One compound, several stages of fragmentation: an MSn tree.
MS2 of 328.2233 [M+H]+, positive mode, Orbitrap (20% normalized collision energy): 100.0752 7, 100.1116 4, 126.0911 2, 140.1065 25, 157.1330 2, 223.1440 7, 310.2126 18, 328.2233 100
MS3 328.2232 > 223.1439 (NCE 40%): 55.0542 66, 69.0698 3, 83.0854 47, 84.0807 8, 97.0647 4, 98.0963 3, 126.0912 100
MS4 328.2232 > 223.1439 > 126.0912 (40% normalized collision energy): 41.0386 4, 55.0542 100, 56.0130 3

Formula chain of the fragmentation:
C16H30N3O4+ -(C4H11NO2)-> C12H19N2O2+ -(C5H7NO)-> C7H12NO+
1. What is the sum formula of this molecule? C16H29N3O4
2. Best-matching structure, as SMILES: CC1CCN(C(=O)C(=O)NCC(C)(O)CN2CCOCC2)CC1
